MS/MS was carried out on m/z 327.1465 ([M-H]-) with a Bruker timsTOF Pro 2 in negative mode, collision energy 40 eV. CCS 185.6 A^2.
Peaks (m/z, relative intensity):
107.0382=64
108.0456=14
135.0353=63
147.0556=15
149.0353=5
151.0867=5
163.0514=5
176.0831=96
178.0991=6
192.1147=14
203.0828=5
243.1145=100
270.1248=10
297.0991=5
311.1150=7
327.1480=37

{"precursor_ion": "C17H19N4O3-", "formula": "C17H20N4O3", "smiles": "Cc1noc(C23CCCC2CN(C(=O)c2ccc(O)nc2C)C3)n1"}
